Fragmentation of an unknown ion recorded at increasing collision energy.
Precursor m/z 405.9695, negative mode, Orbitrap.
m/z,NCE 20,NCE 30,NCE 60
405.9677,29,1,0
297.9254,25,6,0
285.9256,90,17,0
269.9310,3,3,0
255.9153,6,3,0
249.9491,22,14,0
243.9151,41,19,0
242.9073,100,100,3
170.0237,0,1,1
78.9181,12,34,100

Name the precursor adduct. [M-H]-
So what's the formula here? C14H15BrClNO6
So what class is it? Organic oxygen compounds > Organooxygen compounds > Carbohydrates and carbohydrate conjugates
Known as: X-Gal
Inferred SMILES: OCC1OC(Oc2c[nH]c3ccc(Br)c(Cl)c23)C(O)C(O)C1O
